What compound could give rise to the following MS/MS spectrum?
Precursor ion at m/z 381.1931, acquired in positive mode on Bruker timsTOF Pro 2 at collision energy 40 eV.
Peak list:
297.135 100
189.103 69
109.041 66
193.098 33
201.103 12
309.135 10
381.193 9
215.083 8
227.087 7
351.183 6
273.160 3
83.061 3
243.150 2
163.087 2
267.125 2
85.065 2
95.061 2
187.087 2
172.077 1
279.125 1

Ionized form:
[M+H]+
Formula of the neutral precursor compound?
C21H24N4O3
Report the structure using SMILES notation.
Cc1nc(-c2cccc(NC(=O)c3cnn(C4CCOCC4)c3C)c2)oc1C
